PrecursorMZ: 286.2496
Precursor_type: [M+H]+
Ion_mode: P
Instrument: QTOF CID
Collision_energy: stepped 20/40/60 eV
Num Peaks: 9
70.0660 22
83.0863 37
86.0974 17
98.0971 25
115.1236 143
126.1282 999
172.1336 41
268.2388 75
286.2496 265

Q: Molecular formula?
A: C15H31N3O2
Q: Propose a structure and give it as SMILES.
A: CC1CCC(C)N1C(C)C(=O)NCC(C)(O)CN(C)C
